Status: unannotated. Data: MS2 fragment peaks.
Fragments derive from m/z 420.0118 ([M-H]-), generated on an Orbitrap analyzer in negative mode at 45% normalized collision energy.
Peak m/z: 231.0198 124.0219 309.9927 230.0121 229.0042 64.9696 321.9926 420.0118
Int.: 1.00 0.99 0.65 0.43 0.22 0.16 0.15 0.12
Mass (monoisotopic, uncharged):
421.0200
Annotate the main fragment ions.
229.0042 C9H4F3N2S-, 64.9696 HO2S-
Candidate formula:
C15H14F3N3O2S3
Rings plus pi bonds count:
9
Detected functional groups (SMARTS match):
sulfonamide, thiophene, pyrazole, trifluoromethyl
Structure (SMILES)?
Cc1sc(-c2cc(C(F)(F)F)[nH]n2)cc1S(=O)(=O)NCCc1cccs1
Name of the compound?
2-METHYL-N-[2-(THIOPHEN-2-YL)ETHYL]-5-[5-(TRIFLUOROMETHYL)-1H-PYRAZOL-3-YL]THIOPHENE-3-SULFONAMIDE
